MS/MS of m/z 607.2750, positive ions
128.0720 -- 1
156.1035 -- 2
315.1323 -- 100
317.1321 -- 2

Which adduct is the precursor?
[2M+Na]+
From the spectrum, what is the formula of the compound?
C15H20N2O4
What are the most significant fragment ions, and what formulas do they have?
315.1323 C15H20N2NaO4+
Proposed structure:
CCOC(=O)C1CCCN(C(=O)c2cc(C3CC3)on2)C1
Instrument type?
Bruker timsTOF Pro 2
Which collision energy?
20/40/60 eV combined
Collision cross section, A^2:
243.5
